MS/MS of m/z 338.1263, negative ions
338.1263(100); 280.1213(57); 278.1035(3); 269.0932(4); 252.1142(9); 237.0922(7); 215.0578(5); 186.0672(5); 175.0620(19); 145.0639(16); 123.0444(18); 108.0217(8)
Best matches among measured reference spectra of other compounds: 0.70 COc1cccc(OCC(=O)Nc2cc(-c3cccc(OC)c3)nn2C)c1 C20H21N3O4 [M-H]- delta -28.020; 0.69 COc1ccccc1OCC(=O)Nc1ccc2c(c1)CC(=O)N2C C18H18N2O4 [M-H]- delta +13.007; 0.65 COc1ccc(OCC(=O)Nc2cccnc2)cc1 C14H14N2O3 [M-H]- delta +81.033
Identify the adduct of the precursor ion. [M-H]-
Formula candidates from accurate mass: C17H17N5O3 (+1.3 ppm), C12H20F3N5OS (-1.4 ppm), C12H23FN3O5P (-7.0 ppm), C12H15F2N9O (-9.4 ppm); 49 CHNOPSFCl formulas within 10 ppm
Neutral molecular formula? C17H17N5O3
Q: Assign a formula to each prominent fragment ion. 280.1213 C15H14N5O-; 215.0578 C10H7N4O2-; 123.0444 C7H7O2-
Structure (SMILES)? COc1ccccc1OCC(=O)Nc1cccc(-n2nnnc2C)c1
Instrument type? Bruker timsTOF Pro 2
Energy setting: 20 eV
CCS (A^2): 182.2
